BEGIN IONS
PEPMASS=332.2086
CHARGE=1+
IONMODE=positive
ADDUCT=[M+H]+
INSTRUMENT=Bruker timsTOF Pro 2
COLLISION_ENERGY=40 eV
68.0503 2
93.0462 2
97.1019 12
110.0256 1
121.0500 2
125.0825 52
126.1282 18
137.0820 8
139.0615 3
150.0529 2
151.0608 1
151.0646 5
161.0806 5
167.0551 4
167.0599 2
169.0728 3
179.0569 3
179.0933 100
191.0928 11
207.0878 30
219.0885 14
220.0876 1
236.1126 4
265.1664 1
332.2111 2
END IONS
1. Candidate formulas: C17H25N5O2 (+1.5 ppm), C17H33NOS2 (+2.9 ppm), C14H29ClF3N3 (+3.4 ppm), C12H26ClN9 (+4.1 ppm), C14H29N5O2S (-8.7 ppm); 16 CHNOPSFCl formulas within 10 ppm
2. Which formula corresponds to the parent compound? C17H25N5O2
3. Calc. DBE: 8
4. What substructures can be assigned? amide; lactam
5. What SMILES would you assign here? CC1CCC(N2CC(C(=O)Nc3nncn3C3CC3)CC2=O)CC1
6. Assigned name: N-(4-cyclopropyl-4H-1,2,4-triazol-3-yl)-1-(4-methylcyclohexyl)-5-oxopyrrolidine-3-carboxamide
